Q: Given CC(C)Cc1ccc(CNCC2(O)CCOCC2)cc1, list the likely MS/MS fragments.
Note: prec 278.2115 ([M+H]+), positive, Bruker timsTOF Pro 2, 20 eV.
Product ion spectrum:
91.0553 | 3
105.0710 | 6
147.1180 | 100
260.2018 | 7
278.2128 | 13
